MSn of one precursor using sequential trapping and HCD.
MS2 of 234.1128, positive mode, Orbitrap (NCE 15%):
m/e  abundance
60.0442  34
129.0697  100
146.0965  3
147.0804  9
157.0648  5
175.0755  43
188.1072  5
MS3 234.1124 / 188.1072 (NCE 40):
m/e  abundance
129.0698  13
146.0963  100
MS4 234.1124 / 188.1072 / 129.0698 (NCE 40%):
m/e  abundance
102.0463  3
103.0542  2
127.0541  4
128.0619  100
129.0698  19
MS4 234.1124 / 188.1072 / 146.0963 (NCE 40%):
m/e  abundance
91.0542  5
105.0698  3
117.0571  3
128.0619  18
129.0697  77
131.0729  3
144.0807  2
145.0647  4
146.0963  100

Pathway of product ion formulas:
C13H16NO3+, minus CH2O2 gives C12H14NO+, minus C2H5NO gives C10H9+
C13H16NO3+, minus CH2O2 gives C12H14NO+, minus C2H2O gives C10H12N+
1. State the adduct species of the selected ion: [M+H]+
2. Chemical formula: C13H15NO3
3. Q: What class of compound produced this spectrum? Benzenoids > Naphthalenes
4. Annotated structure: CC(=O)NC1(C(=O)O)CCCc2ccccc21
